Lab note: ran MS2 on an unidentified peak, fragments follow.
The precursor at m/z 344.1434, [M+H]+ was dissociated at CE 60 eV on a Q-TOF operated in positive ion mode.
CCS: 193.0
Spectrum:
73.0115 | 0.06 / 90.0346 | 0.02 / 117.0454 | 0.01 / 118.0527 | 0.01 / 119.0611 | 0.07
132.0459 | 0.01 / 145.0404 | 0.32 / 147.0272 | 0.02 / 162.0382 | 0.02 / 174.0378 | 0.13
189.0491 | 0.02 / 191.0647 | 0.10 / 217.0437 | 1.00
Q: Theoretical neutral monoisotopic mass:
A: 343.1354
Q: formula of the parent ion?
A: C18H22N3O2S+
Q: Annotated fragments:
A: 217.0437 C11H9N2OS+, 191.0647 C10H11N2S+, 174.0378 C10H8NS+, 145.0404 C8H5N2O+, 119.0611 C7H7N2+
Q: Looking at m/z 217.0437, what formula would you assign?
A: C11H9N2OS+
Q: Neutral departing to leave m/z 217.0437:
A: C7H13NO
Q: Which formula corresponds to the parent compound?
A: C18H21N3O2S
Q: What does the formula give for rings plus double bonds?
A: 10
Q: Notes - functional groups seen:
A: amide; benzene ring; thiazole
Q: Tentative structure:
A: Cc1csc(-c2cccc(NC(=O)C(=O)NCC3CCCC3)c2)n1
Q: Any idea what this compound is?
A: N-(cyclopentylmethyl)-N'-[3-(4-methyl-1,3-thiazol-2-yl)phenyl]ethanediamide
